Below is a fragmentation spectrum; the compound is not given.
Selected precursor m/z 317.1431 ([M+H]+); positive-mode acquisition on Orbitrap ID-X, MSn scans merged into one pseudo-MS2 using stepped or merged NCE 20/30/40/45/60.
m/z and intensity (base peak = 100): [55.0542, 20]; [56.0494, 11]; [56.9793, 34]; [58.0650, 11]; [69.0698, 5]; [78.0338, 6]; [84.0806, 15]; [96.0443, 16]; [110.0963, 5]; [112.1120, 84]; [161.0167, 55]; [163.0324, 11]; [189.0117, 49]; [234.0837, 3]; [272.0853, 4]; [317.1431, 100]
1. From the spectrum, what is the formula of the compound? C16H20N4OS
2. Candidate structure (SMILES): CCN1CCC(NC(=O)c2cnc(-c3ccccn3)s2)CC1
